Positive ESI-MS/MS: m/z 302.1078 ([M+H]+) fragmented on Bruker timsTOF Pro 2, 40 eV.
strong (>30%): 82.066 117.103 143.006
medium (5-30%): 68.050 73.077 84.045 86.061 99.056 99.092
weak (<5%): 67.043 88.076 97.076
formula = C13H17ClFN3O2
fragments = 143.006 C7H5ClF+; 117.103 C5H13N2O+; 82.066 C5H8N+
smiles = CN(C(=O)NCc1c(F)cccc1Cl)C1CNCC1O
